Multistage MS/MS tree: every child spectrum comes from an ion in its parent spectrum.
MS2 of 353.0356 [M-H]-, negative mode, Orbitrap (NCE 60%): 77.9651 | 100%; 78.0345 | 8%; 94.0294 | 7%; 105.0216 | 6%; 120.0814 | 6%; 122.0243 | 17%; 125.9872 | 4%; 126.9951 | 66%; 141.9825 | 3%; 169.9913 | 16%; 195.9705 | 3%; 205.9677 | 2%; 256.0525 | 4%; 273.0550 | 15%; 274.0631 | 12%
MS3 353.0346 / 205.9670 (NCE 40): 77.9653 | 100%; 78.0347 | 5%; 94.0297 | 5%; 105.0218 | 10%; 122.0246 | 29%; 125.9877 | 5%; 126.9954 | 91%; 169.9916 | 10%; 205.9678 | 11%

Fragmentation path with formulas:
C15H14ClN2O4S-, minus C9H9NO gives C6H5ClNO3S-
formula	C15H15ClN2O4S
smiles	c1ccc(C)c(NC(=O)c2cc(S(N)(=O)=O)c(Cl)cc2O)c1C
name	Xipamide
